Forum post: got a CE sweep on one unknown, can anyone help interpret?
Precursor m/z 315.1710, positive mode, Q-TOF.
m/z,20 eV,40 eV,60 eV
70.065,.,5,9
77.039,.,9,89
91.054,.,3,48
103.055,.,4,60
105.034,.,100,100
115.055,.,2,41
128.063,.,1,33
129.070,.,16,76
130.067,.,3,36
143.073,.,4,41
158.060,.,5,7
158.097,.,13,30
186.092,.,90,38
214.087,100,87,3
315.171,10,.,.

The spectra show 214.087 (C13H12NO2+) as the strongest signal at low energy, with 105.034 (C7H5O+) taking its place at high energy.
adduct	[M+H]+
formula	C18H22N2O3
smiles	COC1(C)CN(C(=O)CCCc2ncc(-c3ccccc3)o2)C1
